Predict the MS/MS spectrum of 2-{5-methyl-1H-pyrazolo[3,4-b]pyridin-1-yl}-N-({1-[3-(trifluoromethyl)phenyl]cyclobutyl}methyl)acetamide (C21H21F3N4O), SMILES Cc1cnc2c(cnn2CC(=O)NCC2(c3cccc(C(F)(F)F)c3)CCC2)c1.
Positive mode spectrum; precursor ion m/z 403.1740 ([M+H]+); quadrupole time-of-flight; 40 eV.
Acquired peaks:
* 119.0611 | 2
* 134.0719 | 10
* 146.0717 | 100 <C8H8N3+>
* 157.0464 | 7
* 159.0422 | 65 <C8H6F3+>
* 173.0780 | 5
* 185.0577 | 4 <C10H8F3+>
* 191.0927 | 5 <C9H11N4O+>
* 193.0830 | 2
* 213.0889 | 6 <C12H12F3+>
* 355.1373 | 8 <C19H17F2N4O+>
* 383.1685 | 8 <C21H21F2N4O+>
* 403.1746 | 3 <C21H22F3N4O+>
Ion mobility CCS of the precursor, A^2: 184.8
